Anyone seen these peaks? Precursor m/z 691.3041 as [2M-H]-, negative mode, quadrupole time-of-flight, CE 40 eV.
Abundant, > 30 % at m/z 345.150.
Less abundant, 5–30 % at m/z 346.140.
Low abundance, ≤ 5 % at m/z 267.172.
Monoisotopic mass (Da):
346.1562
Which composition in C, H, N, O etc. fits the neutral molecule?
C15H26N2O5S
Tentative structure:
CN(C1CCN(C(=O)C2CCCC(C(=O)O)C2)CC1)S(C)(=O)=O
